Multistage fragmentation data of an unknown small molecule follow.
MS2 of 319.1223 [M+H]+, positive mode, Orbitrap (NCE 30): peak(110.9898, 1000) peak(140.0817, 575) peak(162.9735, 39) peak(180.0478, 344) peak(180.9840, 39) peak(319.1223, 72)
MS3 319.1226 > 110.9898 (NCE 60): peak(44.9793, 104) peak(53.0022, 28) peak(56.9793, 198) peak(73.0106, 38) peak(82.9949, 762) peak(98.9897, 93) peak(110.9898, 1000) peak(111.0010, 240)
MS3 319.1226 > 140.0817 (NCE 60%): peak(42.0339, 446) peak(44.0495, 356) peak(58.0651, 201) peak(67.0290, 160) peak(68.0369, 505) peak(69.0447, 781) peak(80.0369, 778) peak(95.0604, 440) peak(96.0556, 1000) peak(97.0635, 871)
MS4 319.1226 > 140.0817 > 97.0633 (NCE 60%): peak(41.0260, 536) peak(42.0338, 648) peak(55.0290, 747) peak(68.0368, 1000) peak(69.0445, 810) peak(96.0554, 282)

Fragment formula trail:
C15H19N4O2S+ -(C10H16N4O)-> C5H3OS+
C15H19N4O2S+ -(C9H9NOS)-> C6H10N3O+ -(C2H3O)-> C4H7N3+
1. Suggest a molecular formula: C15H18N4O2S
2. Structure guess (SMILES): CN(C)c1cncc(OC2CCN(C(=O)c3cccs3)C2)n1
